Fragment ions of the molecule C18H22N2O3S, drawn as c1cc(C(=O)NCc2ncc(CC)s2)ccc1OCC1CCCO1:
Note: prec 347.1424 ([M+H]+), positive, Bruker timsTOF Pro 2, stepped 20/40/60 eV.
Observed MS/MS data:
**Abundant [above 30% of base peak]** 121.029 [C7H5O2+] 205.087 [C12H13O3+]
**Less abundant [5-30%]** 85.066 [C5H9O+] 93.034 [C6H5O+] 347.143 [C18H23N2O3S+]
**Low abundance [below 5%]** 126.038 [C6H8NS+]
CCS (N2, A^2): 192.9
